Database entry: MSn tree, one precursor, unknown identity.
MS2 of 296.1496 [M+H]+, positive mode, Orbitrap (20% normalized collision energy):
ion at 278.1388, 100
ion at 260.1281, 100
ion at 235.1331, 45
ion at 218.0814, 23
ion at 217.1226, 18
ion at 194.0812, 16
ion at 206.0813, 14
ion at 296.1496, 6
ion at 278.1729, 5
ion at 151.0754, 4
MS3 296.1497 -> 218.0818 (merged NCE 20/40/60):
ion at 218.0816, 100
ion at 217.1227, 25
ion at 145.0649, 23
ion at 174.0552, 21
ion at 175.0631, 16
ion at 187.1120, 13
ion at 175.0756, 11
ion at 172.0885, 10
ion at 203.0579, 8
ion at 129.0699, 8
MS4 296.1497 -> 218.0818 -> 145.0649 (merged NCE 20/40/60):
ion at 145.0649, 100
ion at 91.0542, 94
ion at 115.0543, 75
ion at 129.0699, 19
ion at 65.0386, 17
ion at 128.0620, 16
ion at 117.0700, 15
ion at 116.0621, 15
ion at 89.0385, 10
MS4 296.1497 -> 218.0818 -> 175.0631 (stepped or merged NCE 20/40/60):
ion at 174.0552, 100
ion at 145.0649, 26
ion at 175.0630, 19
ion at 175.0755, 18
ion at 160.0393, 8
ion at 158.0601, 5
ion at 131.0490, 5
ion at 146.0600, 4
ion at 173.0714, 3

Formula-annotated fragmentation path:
C15H22NO5+ -(C3H10O2)-> C12H12NO3+ -(C2H3NO2)-> C10H9O+
C15H22NO5+ -(C3H10O2)-> C12H12NO3+ -(C2H3O)-> C10H9NO2+
- Anyone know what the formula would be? C15H21NO5
- What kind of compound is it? Organoheterocyclic compounds > Isoindoles and derivatives > Isoindoles
- Give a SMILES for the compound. COc1c(C)c(OCC(O)C(C)(C)O)cc2c1CNC2=O
- What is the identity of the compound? Arcopiniol C
